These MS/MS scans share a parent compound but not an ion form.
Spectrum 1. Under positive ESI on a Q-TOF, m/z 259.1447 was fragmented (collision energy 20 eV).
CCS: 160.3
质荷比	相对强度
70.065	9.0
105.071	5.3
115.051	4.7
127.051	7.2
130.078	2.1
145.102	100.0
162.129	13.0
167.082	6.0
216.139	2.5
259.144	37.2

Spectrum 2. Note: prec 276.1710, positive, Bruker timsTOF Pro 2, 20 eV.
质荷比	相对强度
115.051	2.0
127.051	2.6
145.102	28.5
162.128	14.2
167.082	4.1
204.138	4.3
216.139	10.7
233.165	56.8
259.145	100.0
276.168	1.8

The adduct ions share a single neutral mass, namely 275.1640 from 259.1447 as [M+H-NH3]+; 275.1637 from 276.1710 as [M+H]+.
Formula	C15H21N3O2
Fragments	from the [M+H-NH3]+ precursor, 167.082 C8H11N2O2+, 162.129 C11H16N+, 145.102 C11H13+, 127.051 C5H7N2O2+, 70.065 C4H8N+
Name	{3-[2-(3-methylphenyl)pyrrolidin-1-yl]-3-oxopropyl}urea
Smiles	NC(=O)NCCC(=O)N1CCCC1c1cccc(C)c1
